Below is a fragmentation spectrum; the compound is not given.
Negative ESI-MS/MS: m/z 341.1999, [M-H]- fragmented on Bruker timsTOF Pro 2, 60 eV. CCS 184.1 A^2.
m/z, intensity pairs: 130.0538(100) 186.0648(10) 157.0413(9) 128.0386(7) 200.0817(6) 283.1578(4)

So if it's [M-H]-, the molecule itself is 341.1999 + 1.0073 = 342.2072 Da.
Filtering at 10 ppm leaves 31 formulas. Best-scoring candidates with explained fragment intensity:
C19H26N4O2 +4.7 ppm, 93%
C14H24F2N8 -5.9 ppm, 85%
C12H23FN10O +9.2 ppm, 93%
Fragment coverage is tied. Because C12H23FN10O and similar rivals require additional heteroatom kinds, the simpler C19H26N4O2 is chosen (+4.7 ppm; RDBE 9).
Top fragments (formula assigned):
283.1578 C16H19N4O-, loss of C3H6O
200.0817 C11H10N3O-, loss of C8H15NO
157.0413 C9H5N2O-, loss of C10H20N2O
130.0538 C8H6N2-, loss of C11H19N2O2
Here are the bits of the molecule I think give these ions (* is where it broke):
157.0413 *C(=O)Cc1ccc2cn[nH]c2c1
130.0538 *Cc1ccc2cn[nH]c2c1
Record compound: 2-(1H-indazol-6-yl)-1-[(2S)-2-methyl-4-(oxan-4-yl)piperazin-1-yl]ethan-1-one [C19H26N4O2] CC1CN(C2CCOCC2)CCN1C(=O)Cc1ccc2cn[nH]c2c1
